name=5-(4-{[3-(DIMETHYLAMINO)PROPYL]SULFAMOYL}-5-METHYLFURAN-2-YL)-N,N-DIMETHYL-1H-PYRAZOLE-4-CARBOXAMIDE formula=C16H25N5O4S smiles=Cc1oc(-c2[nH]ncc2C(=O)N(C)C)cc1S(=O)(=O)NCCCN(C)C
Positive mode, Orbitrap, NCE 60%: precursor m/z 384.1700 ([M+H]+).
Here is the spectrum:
strong (>30%): 58.065 [C3H8N+]
medium (5-30%): 164.082 175.050 [C9H7N2O2+] 86.096 [C5H12N+] 147.055 [C8H7N2O+] 234.087 46.065 [C2H8N+] 218.092 [C11H12N3O2+] 119.060 [C7H7N2+] 189.029 44.049 [C2H6N+] 72.081 [C4H10N+]
weak (<5%): 73.076 84.081 [C5H10N+] 190.097 [C10H12N3O+] 145.040 [C8H5N2O+] 70.065 [C4H8N+] 222.033 [C9H8N3O2S+] 92.049 173.035 [C9H5N2O2+]
